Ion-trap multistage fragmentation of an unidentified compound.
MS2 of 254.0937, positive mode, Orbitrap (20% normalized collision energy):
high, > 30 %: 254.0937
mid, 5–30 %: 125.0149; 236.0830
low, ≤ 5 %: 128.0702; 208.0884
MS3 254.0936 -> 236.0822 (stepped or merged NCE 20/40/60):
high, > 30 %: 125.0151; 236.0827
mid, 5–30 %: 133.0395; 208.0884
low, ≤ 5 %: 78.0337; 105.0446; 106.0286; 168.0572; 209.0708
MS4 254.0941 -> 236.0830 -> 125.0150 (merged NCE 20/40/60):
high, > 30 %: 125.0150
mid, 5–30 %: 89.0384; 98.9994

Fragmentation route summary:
C13H17ClNO2+ -(H2O)-> C13H15ClNO+ -(C6H9NO)-> C7H6Cl+
Which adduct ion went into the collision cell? [M+H]+
Determine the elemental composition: C13H16ClNO2
Structure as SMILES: O=C(O)C1CCCN(Cc2ccccc2Cl)C1
